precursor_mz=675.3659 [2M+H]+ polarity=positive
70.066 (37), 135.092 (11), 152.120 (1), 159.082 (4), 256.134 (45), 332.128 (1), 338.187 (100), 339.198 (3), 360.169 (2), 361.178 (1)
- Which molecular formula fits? C20H23N3O2
- Assign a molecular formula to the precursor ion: C40H47N6O4+
- Any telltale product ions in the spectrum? 70.066 = pyrrolinium (proline/pyrrolidine immonium)
- Enter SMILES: Cc1cc2occ(CC(=O)N3CCCC3c3cnn(C)c3)c2cc1C
- Instrument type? Bruker timsTOF Pro 2
- CE: 20/40/60 eV combined
- Collision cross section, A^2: 249.7
